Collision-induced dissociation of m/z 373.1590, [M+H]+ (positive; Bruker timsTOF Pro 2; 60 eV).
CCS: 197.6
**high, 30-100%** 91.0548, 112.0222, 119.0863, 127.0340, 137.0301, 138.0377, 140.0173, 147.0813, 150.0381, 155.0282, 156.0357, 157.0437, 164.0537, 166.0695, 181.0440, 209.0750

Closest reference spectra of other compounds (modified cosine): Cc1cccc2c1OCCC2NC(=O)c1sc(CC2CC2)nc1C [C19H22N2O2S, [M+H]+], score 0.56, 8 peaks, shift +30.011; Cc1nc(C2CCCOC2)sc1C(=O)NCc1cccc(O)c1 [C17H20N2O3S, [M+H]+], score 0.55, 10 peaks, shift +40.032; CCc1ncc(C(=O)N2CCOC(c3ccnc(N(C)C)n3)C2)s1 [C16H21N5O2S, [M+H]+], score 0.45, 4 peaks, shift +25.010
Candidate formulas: C20H24N2O3S (+2.6 ppm), C12H20F4N6O3 (-4.2 ppm), C13H24F3N4O3P (-5.6 ppm); 93 CHNOPSFCl formulas within 10 ppm
Q: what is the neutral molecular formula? C20H24N2O3S
Annotate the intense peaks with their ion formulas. 209.0750 C10H13N2OS+, 155.0282 C6H7N2OS+, 140.0173 C6H6NOS+, 119.0863 C9H11+, 112.0222 C5H6NS+
Annotated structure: Cc1cccc2c1OCCC2NC(=O)c1sc(C2CCCOC2)nc1C
